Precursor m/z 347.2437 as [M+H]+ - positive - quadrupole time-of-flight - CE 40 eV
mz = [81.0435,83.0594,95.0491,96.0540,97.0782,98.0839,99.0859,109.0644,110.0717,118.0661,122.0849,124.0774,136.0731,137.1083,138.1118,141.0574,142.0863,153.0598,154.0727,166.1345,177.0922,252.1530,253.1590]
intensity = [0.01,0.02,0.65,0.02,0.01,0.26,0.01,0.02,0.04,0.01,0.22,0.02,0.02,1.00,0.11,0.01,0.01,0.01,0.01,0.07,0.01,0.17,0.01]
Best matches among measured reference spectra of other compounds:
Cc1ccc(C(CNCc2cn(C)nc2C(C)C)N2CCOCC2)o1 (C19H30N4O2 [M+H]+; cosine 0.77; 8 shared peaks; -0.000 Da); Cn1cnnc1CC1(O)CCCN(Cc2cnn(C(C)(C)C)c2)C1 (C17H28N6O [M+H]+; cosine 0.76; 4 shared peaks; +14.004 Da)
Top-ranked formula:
C19H30N4O2
Parent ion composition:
C19H31N4O2+
Fragment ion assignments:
166.1345 C9H16N3+, 137.1083 C8H13N2+, 122.0849 C7H10N2+, 98.0839 C5H10N2+, 95.0491 C6H7O+
Annotated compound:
[(3-tert-butyl-1H-pyrazol-4-yl)methyl][2-(5-methylfuran-2-yl)-2-(morpholin-4-yl)ethyl]amine
Predicted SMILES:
Cc1ccc(C(CNCc2c[nH]nc2C(C)(C)C)N2CCOCC2)o1
